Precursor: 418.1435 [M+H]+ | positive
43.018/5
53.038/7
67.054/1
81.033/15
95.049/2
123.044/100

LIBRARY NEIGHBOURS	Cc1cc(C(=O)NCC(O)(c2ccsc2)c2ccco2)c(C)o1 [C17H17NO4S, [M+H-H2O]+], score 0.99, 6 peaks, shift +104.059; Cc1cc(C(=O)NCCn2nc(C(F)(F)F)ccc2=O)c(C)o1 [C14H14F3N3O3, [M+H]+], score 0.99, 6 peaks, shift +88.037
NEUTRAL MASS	417.1358
CANDIDATE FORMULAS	C20H23N3O5S (+0.9 ppm), C23H19F4NO2 (+2.5 ppm), C22H25Cl2N3O (-3.0 ppm), C18H20ClF4N5 (+4.5 ppm), C13H25F6N3OS2 (+4.6 ppm); 78 CHNOPSFCl formulas within 5 ppm
FORMULA	C20H23N3O5S
SMILES	Cc1cc(C(=O)N2CCN(S(=O)(=O)c3ccc4c(c3)C(=O)NCC4)CC2)c(C)o1
INSTRUMENT	Orbitrap ID-X
COLLISION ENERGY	60% (normalized)
